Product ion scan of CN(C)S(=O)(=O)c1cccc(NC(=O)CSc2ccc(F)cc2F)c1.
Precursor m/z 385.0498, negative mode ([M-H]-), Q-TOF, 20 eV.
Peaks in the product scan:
184.9879 4 C8H3F2OS-
200.0396 6 C8H10NO3S-
337.0497 5
365.0443 100 C16H14FN2O3S2-
385.0511 5 C16H15F2N2O3S2-
CCS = 185.4
